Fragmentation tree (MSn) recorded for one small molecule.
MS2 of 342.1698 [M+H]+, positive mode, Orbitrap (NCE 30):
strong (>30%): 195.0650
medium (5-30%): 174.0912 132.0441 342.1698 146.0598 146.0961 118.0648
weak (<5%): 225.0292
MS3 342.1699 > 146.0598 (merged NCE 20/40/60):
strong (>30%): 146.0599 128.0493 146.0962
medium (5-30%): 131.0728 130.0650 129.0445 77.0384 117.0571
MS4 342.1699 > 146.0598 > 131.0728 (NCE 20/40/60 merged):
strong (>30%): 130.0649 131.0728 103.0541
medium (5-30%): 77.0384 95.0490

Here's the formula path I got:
C20H24NO4+ -(C11H16O3)-> C9H8NO+
Determine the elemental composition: C20H23NO4
Output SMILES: COc1cc(C(=O)N2c3ccccc3CCC2C)cc(OC)c1OC
